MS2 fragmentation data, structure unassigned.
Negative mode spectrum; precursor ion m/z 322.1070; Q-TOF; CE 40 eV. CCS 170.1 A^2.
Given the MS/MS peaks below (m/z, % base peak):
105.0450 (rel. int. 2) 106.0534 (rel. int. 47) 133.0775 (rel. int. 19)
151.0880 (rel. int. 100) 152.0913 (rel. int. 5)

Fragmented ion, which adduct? [M-H]-. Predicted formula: C14H18ClN5O2. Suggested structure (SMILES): Cn1cc(Cl)c(CNC(=O)C2CCCOC2c2cn[nH]c2)n1.
